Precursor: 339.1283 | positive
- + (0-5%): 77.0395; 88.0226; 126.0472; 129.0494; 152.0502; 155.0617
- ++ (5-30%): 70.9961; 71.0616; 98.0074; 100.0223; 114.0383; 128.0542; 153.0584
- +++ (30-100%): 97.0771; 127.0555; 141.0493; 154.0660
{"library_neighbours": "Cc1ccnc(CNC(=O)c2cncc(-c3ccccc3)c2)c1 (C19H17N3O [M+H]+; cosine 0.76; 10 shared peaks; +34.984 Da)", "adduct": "[M+H]+", "candidate_formulas": "C7H21ClF2N8OS (-1.6 ppm), C18H18N4OS (+2.6 ppm), C22H20ClF (-8.1 ppm), C16H28Cl2OS (-8.2 ppm); 71 CHNOPSFCl formulas within 10 ppm", "formula": "C18H18N4OS", "fragments": "154.0660 C11H8N+; 153.0584 C11H7N+; 141.0493 C6H9N2S+; 100.0223 C4H6NS+; 98.0074 C4H4NS+", "smiles": "c1(-c2cncc(C(=O)NCc3csc(N(C)C)n3)c2)ccccc1", "instrument": "Bruker timsTOF Pro 2", "collision_energy": "60 eV", "ccs": "187.9"}
